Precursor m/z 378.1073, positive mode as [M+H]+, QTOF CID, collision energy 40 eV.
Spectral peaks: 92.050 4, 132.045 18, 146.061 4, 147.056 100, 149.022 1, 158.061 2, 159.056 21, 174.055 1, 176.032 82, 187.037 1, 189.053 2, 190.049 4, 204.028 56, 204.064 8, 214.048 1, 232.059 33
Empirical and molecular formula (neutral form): C18H14F3N3O3. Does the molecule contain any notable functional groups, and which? amide; benzene ring; trifluoromethyl. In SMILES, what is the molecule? FC(F)(F)Oc1ccc(NC(=O)CCn2ncc(=O)c3ccccc32)cc1.
